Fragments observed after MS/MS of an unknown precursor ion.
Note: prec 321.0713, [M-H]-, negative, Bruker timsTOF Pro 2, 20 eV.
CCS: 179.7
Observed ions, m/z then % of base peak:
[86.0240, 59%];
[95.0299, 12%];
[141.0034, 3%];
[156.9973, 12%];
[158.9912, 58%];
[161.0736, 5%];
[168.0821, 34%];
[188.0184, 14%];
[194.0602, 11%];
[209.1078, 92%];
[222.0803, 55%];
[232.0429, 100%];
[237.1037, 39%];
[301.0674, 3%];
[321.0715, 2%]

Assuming [M-H]-, what neutral mass results? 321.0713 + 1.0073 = 322.0786 Da.
Mass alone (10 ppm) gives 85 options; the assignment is C15H15FN2O3S, error -0.5 ppm, RDBE 9.
Key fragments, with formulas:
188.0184 C7H7FNO2S-, loss of C8H7NO
95.0299 C6H4F-, loss of C9H10N2O3S
Possible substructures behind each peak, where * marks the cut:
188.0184 *N(C)S(=O)(=O)c1ccccc1F
95.0299 *c1ccccc1F
Top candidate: 2-(N-methyl-2-fluorobenzenesulfonamido)-N-phenylacetamide, C15H15FN2O3S, SMILES CN(CC(=O)Nc1ccccc1)S(=O)(=O)c1ccccc1F
